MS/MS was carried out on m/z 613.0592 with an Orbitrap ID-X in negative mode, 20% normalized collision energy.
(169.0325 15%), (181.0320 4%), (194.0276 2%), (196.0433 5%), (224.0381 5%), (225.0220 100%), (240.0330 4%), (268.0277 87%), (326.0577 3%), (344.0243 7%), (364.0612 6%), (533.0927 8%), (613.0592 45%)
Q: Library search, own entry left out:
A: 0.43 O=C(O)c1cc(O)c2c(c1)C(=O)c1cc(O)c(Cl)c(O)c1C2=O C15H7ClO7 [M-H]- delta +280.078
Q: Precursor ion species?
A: [M-H]-
Q: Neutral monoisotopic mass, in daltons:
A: 614.0681
Q: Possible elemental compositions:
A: C24H14F3N8O7P (-1.7 ppm), C29H24Cl2N2O7S (-2.7 ppm), C23H13F3N10O6S (-4.5 ppm); 589 CHNOPSFCl formulas within 5 ppm
Q: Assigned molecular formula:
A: C29H24Cl2N2O7S
Q: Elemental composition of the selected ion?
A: C29H23Cl2N2O7S-
Q: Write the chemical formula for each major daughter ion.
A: 533.0927 C28H22ClN2O5S-, 344.0243 C18H12Cl2NO2-, 268.0277 C11H10NO5S-, 240.0330 C10H10NO4S-, 224.0381 C10H10NO3S-, 196.0433 C9H10NO2S-, 169.0325 C8H9O2S-
Q: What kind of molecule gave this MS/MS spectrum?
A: Amino acids, peptides, and analogues
Q: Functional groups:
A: carboxylic acid; amide; sulfone; benzene ring; furan; aryl chloride
Q: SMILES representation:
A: C(c1cccc(S(C)(=O)=O)c1)C(NC(=O)c1c(Cl)cc2c(c1Cl)CCN(C(=O)c1ccc3ccoc3c1)C2)C(=O)O
Q: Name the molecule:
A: Lifitegrast
